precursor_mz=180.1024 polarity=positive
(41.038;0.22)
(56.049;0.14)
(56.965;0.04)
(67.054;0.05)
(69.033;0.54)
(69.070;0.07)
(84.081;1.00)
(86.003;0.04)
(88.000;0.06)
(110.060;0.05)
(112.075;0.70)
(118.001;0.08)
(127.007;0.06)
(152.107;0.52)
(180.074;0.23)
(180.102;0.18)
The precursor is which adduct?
[M+H-H2O]+
Formula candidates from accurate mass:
C10H15NO3 (+2.5 ppm), C7H16FNO4 (-3.3 ppm), C8H17F2NS (+3.6 ppm)
What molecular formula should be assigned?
C10H15NO3
Annotate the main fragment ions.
112.075 C6H10NO+, 84.081 C5H10N+, 69.033 C4H5O+
Predicted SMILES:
O=C(O)C1CCCN(C(=O)C2CC2)C1
Instrument:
Orbitrap ID-X
Collision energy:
stepped or merged NCE 20/30/60
